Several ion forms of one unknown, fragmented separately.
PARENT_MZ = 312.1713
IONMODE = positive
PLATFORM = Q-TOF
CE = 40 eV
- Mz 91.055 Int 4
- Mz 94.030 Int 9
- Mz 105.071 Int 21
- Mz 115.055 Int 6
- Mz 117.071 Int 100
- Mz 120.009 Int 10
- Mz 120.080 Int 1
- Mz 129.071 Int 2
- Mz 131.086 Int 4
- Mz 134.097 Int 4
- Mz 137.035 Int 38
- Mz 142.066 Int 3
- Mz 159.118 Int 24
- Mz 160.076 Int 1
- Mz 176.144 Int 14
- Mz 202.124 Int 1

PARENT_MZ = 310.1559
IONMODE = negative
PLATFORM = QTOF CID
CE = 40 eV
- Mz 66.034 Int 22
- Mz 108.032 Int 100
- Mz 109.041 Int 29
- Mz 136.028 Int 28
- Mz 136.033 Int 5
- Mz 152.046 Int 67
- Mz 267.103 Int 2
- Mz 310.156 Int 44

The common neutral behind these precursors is 311.1640 from 312.1713 as [M+H]+, 311.1632 from 310.1559 as [M-H]-.
Question: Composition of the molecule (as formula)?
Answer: C18H21N3O2
Question: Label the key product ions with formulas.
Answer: from the [M+H]+ precursor, 176.144 C12H18N+, 159.118 C12H15+, 137.035 C6H5N2O2+, 117.071 C9H9+, 105.071 C8H9+
Question: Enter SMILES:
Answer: c1(C(N)=O)c[nH]c(C(=O)N2CCc3ccccc3C2CCC)c1
